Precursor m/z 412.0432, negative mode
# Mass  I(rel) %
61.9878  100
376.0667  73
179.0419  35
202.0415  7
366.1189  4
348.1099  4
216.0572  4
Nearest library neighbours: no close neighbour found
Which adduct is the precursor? [M+Cl]-
Molecular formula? C18H14ClF2N3O2
Top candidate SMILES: O=C(NCC(O)c1cccc(Cl)c1)c1cn[nH]c1-c1c(F)cccc1F
Which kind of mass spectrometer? Orbitrap ID-X
Energy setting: NCE 15/20/60 merged
